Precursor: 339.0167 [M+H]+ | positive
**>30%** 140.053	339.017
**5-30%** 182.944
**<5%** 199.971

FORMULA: C14H15BrN2OS
SMILES: C(=O)(NCC(C)c1nc(C)cs1)c1ccccc1Br
INSTRUMENT: Bruker timsTOF Pro 2
COLLISION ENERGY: 20 eV
CCS: 164.3
